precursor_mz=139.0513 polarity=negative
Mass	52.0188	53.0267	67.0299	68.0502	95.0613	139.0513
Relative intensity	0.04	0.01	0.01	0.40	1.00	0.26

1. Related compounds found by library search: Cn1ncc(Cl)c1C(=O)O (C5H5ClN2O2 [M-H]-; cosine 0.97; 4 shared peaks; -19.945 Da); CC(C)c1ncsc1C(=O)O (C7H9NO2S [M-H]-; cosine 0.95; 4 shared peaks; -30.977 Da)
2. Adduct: [M-H]-
3. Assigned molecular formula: C6H8N2O2
4. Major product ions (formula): 95.0613 C5H7N2-
5. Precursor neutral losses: CO2 (carbon dioxide) to 95.0613
6. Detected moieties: carboxylic acid, pyrazole
7. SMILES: Cc1cnn(C)c1C(=O)O
8. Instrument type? Orbitrap ID-X
9. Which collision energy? NCE 15/20/60 merged
